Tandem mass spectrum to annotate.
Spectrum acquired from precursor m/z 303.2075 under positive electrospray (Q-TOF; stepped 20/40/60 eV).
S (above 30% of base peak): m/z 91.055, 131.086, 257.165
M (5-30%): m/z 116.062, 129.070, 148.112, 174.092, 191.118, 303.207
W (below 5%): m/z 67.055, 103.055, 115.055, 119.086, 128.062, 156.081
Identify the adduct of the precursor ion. [M+H]+
Predicted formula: C18H26N2O2
Structure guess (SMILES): CCOC1CCCC1NC(=O)N1Cc2ccccc2CC1C
Identified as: rac-N-[(1R,2R)-2-ethoxycyclopentyl]-3-methyl-1,2,3,4-tetrahydroisoquinoline-2-carboxamide
